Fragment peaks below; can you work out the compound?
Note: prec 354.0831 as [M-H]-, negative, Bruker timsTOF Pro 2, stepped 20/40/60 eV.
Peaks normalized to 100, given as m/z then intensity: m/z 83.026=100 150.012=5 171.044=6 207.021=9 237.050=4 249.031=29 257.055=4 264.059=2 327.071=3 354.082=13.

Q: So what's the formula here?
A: C16H16ClF2N3O2
Q: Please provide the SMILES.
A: Cc1nc(C(NC(=O)C2CCC(F)(F)C2)c2ccc(Cl)cc2)no1
